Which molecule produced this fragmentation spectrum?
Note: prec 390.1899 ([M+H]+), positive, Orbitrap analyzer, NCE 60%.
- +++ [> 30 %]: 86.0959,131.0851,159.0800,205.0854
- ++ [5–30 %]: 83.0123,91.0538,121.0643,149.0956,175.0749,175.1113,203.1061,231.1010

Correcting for [M+H]+, the parent compound comes out at 390.1899 - 1.0073 = 389.1826 Da.
formula_candidates=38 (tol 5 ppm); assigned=C21H27NO6; error=-3.1 ppm; rdbe=9
How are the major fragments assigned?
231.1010 C14H15O3+, loss of C7H13NO3
205.0854 C12H13O3+, loss of C9H15NO3
203.1061 C13H15O2+, loss of C8H13NO4
175.1113 C12H15O+, loss of C9H13NO5
175.0749 C11H11O2+, loss of C10H17NO4
159.0800 C11H11O+, loss of C10H17NO5
131.0851 C10H11+, loss of C11H17NO6
121.0643 C8H9O+, loss of C13H19NO5
86.0959 C5H12N+, loss of C16H16O6; leucine/isoleucine immonium
Substructure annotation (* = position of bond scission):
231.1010 *C(C)Oc1ccc2c(C)c(C)c(=O)oc2c1C
205.0854 *Oc1ccc2c(C)c(C)c(=O)oc2c1C
86.0959 *NC(*)CC(C)C
Assign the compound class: Organic acids and derivatives / Carboxylic acids and derivatives
Candidate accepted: Cc1c(C)c2ccc(OC(C)C(=O)NC(CC(C)C)C(=O)O)c(C)c2oc1=O, C21H27NO6.
